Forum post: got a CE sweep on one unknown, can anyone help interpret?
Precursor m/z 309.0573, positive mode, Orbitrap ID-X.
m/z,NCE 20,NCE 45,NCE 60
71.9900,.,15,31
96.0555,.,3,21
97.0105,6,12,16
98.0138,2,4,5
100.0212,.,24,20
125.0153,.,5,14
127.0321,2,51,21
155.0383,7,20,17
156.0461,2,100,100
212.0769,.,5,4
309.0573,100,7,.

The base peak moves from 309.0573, C13H14ClN4OS+, at the lowest energy to 156.0461, C5H8N4S+, at the highest.
{"adduct": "[M+H]+", "formula": "C13H13ClN4OS", "smiles": "O=C(CSC1=NNC2=NCCCN21)c1ccc(Cl)cc1"}
